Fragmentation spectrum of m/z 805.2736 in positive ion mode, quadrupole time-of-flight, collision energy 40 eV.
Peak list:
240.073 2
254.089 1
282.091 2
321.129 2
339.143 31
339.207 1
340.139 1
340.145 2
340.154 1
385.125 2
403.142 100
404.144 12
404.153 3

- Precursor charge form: [2M+H]+
- Formula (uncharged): C17H21F3N4O2S
- What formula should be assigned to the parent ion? C34H43F6N8O4S2+
- SMILES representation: Cc1nn(-c2ccc(C(F)(F)F)cn2)c(C)c1CC(=O)NCC(C)S(C)=O
